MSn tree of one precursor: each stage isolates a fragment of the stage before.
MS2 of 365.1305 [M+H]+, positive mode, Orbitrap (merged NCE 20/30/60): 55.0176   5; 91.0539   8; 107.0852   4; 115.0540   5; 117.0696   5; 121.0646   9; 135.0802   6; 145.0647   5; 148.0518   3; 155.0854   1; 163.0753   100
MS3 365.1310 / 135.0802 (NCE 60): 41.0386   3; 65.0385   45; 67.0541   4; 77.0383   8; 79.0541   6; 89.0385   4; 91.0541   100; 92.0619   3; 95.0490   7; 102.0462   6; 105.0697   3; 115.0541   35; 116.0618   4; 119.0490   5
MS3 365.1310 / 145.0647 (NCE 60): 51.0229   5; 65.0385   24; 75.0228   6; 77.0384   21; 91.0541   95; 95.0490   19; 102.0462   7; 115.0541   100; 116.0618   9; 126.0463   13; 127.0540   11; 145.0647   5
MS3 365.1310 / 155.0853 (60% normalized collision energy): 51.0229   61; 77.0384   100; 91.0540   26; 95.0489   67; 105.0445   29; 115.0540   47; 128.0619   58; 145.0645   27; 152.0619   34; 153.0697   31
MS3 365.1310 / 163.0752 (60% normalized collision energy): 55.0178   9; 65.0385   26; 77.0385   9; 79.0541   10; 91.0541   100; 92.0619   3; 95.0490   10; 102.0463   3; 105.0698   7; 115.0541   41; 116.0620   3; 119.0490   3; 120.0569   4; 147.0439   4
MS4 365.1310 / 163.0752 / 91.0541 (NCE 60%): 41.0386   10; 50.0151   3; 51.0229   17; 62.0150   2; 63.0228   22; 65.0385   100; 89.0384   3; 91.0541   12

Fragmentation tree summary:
C18H19F2N2O4+, minus C9H8F2N2O3 gives C9H11O+
C18H19F2N2O4+, minus C8H10F2N2O3 gives C10H9O+
C18H19F2N2O4+, minus C8H8F2N2O2 gives C10H11O2+, minus C3H4O2 gives C7H7+
Molecular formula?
C18H18F2N2O4
Compound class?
Phenylacetamides
Deduced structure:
CCc1c(C(=O)NNC(=O)C(O)c2cc(F)cc(F)c2)ccc(O)c1C
